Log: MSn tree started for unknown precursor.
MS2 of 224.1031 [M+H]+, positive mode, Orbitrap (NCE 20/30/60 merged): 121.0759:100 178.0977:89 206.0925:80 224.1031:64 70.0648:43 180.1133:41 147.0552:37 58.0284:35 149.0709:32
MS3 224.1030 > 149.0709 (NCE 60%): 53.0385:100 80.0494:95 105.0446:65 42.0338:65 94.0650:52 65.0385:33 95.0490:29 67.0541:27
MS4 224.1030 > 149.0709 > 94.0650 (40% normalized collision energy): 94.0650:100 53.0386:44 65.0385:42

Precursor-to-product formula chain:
C10H14N3O3+ -(C2H5NO2)-> C8H9N2O+ -(C2HNO)-> C6H8N+
Write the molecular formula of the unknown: C10H13N3O3
Can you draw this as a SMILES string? C1(=O)CC(C(=O)O)C(c2cnn(C)c2)N1C
